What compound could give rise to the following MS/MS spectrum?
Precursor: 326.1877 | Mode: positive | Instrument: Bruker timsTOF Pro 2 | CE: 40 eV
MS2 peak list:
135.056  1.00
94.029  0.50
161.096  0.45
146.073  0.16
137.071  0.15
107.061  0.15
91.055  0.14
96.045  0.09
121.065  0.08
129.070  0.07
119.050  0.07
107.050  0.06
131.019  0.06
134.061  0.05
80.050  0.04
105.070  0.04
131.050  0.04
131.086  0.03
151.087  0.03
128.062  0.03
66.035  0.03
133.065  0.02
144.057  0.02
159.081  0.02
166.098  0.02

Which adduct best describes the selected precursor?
[M+H]+
Formula:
C19H23N3O2
Which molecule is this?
N,2,4-trimethyl-N-[(1r,3r)-3-(3-methoxyphenyl)cyclobutyl]pyrimidine-5-carboxamide
2D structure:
COc1cccc(C2CC(N(C)C(=O)c3cnc(C)nc3C)C2)c1
